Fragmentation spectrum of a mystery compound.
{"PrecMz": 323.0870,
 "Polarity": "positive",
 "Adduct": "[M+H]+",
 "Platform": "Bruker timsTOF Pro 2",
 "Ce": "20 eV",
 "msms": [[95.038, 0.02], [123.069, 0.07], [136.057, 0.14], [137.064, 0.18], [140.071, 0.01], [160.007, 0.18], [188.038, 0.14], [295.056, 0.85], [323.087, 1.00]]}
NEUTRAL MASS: 322.0787
PRECURSOR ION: C15H16FN2O3S+
FRAGMENTS: 295.056 C13H12FN2O3S+; 160.007 C5H6NO3S+; 136.057 C8H7FN+
NEUTRAL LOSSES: C2H4 (ethylene) to 295.056
FORMULA: C15H15FN2O3S
RDBE: 9
GROUPS: aniline nitrogen; sulfonamide; benzene ring; pyridine; aryl fluoride
SMILES: CCOc1ccc(S(=O)(=O)N2CCc3ccc(F)cc32)cn1
